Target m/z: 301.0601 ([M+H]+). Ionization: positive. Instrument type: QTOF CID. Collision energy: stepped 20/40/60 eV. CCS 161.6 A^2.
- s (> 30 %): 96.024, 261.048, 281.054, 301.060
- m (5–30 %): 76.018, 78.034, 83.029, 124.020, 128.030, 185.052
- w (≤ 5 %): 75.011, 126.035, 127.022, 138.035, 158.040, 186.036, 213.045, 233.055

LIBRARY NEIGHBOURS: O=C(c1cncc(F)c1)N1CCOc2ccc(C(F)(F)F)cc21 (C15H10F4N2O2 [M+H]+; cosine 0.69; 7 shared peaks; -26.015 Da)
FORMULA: C13H8F4N2O2
FRAGMENTS: 281.054 C13H8F3N2O2+, 261.048 C13H7F2N2O2+, 96.024 C5H3FN+
NEUTRAL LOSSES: FH (hydrogen fluoride) to 281.054
SMILES: O=C(Nc1ccc(O)cc1F)c1cccnc1C(F)(F)F
